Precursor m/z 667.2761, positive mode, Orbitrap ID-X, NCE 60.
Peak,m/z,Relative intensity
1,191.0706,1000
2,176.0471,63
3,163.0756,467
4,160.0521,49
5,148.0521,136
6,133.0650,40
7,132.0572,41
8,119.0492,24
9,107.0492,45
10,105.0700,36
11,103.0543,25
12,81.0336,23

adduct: [M+H]+
formula: C36H42O12
class: Phenylpropanoids and polyketides > Diarylheptanoids > Linear diarylheptanoids
smiles: c1(C=CC(=O)OCC2OC(OC(CCc3ccc(O)cc3)CC(=O)CCc3ccc(O)cc3)C(O)C(O)C2O)ccc(OC)c(OC)c1
